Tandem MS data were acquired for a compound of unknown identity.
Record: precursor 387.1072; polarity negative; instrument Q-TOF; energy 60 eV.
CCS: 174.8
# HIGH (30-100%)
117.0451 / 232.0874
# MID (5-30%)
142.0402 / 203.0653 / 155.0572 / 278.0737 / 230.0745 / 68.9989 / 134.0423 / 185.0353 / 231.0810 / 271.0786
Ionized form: [M-H]-. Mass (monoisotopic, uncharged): 388.1147. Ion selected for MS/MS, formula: C19H14F3N4O2-. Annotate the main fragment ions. 232.0874 C15H10N3-; 142.0402 C8H4N3-; 117.0451 C7H5N2-. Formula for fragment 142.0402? C8H4N3-. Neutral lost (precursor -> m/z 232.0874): C4H4F3NO2. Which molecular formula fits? C19H15F3N4O2. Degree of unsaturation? 13. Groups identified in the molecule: amide; lactam; benzene ring; pyridine; piperazine; imidazole; trifluoromethyl. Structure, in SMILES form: O=C1NCCN(C(=O)c2ccn3ccnc3c2)C1c1ccccc1C(F)(F)F.
